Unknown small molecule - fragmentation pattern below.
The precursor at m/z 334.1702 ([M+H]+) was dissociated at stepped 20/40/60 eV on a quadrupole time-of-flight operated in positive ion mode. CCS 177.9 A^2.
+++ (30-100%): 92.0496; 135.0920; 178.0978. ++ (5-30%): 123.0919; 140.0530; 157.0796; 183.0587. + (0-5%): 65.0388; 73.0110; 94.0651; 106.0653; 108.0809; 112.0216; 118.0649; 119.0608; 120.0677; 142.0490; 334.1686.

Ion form [M+H]+; neutral M computed as 334.1702 - 1.0073 = 333.1629.
Exam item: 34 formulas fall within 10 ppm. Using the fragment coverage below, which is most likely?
C13H24FN5O2S -1.7 ppm, 100%
C16H23N5OS +1.8 ppm, 100%
C14H28N3O2PS -3.2 ppm, 100%
C14H25FN3O3P +3.5 ppm, 89%
Fragment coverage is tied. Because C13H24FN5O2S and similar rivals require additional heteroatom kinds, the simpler C16H23N5OS is chosen (+1.8 ppm; RDBE 8).
Assign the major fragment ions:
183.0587 C8H11N2OS+, loss of C8H13N3
178.0978 C9H12N3O+, loss of C7H12N2S
157.0796 C7H13N2S+, loss of C9H11N3O
140.0530 C7H10NS+, loss of C9H14N4O
135.0920 C8H11N2+, loss of C8H13N3OS
123.0919 C7H11N2+, loss of C9H13N3OS
92.0496 C6H6N+, loss of C10H18N4OS
Confirmed: CCC(NC(=O)NCc1cccnc1N(C)C)c1nc(C)cs1 (C16H23N5OS).
